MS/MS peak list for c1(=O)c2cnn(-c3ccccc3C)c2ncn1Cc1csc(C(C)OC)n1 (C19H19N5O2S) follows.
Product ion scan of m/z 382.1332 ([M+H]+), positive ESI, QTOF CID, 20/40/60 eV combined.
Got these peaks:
strong (>30%): 124.022 [C6H6NS+] 350.108 [C18H16N5OS+]
medium (5-30%): 70.996 156.049 [C7H10NOS+] 382.134 [C19H20N5O2S+]
